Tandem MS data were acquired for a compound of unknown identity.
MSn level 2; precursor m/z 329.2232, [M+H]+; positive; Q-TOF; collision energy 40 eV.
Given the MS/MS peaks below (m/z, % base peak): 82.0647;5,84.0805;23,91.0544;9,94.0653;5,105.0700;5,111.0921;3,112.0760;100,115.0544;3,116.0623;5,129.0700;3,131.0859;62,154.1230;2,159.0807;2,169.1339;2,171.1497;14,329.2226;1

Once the [M+H]+ adduct is accounted for, M = 329.2232 - 1.0073 = 328.2159 Da.
Q: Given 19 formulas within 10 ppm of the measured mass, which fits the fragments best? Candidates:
C17H29FN2O3 -0.9 ppm, 57%
C20H28N2O2 +2.6 ppm, 88%
C13H25FN8O +7.3 ppm, 85%
C17H32N2O2S -7.7 ppm, 57%
C25H28 -9.7 ppm, 36%
Since C20H28N2O2 explains more fragment intensity than any rival, it was chosen (+2.6 ppm, RDBE 8).
Fragment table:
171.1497 C9H19N2O+, loss of C11H10O
131.0859 C10H11+, loss of C10H18N2O2
112.0760 C6H10NO+, loss of C14H19NO
91.0544 C7H7+, loss of C13H22N2O2; benzyl/tropylium
84.0805 C5H10N+, loss of C15H19NO2; tetrahydropyridinium (piperidine type)
The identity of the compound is Cc1ccc(C=CCC(=O)N2CCC(C(=O)NC(C)C)CC2)cc1, formula C20H28N2O2.
